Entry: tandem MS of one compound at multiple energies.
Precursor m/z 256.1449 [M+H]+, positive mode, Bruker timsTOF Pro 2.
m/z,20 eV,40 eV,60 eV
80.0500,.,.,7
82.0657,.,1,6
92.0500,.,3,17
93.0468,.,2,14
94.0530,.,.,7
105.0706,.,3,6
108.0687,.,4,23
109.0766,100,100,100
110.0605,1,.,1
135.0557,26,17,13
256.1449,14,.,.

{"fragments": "135.0557 C7H7N2O+, 109.0766 C6H9N2+, 108.0687 C6H8N2+, 93.0468 C5H5N2+, 92.0500 C6H6N+", "formula": "C15H17N3O", "smiles": "Cc1ccccc1CNC(=O)Nc1ccncc1C"}
